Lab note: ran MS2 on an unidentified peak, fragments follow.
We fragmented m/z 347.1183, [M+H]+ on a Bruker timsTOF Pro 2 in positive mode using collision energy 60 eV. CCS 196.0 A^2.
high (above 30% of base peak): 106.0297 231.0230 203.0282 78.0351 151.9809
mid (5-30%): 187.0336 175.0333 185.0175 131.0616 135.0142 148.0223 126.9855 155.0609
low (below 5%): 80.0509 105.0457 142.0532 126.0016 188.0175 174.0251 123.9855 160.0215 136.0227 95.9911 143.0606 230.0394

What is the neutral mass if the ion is [M+H]+? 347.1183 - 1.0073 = 346.1110 Da.
Candidate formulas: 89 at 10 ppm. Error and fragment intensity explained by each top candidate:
C10H17F3N4O6 +2.9 ppm, 73%
C16H18N4O3S +3.1 ppm, 86%
C15H20ClFN2O4 +4.2 ppm, 78%
C16H18N4O3S accounts for m/z 126.0016 as C5H4NOS+, something the runner-up C15H20ClFN2O4 cannot do.
We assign C16H18N4O3S, which fits the MS/MS peaks best (+3.1 ppm; RDBE = 10).
Taking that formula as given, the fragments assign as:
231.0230 C11H7N2O2S+, loss of C5H12N2O
203.0282 C10H7N2OS+, loss of C6H12N2O2
187.0336 C10H7N2S+, loss of C6H12N2O3
185.0175 C10H5N2S+, loss of C6H14N2O3
175.0333 C9H7N2S+, loss of C7H12N2O3
151.9809 C6H2NO2S+, loss of C10H17N3O
106.0297 C6H4NO+, loss of C10H15N3O2S
80.0509 C5H6N+, loss of C11H13N3O3S
78.0351 C5H4N+, loss of C11H15N3O3S
Rough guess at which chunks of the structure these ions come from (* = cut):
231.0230 *C(=O)c1sccc1NC(=O)c1ccncc1
203.0282 *c1sccc1NC(=O)c1ccncc1
151.9809 *C(=O)Nc1ccsc1C(*)=O
106.0297 *C(=O)c1ccncc1
Taken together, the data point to CCCNC(=O)CNC(=O)c1sccc1NC(=O)c1ccncc1 (C16H18N4O3S).
